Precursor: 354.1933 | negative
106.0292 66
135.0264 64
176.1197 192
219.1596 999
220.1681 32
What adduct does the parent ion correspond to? [M-H]-. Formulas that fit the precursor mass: C19H25N5O2 (-0.7 ppm), C14H26ClN9 (+1.7 ppm), C11H26FN7O5 (+7.4 ppm); 30 CHNOPSFCl formulas within 10 ppm. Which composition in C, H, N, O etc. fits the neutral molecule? C19H25N5O2. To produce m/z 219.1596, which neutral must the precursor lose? C7H5NO2. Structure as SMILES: CC(C)c1n[nH]c(C2CN(C(=O)Cc3ccc(=O)[nH]c3)CC2C2CC2)n1. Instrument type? Bruker timsTOF Pro 2. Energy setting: 40 eV. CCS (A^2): 200.1.
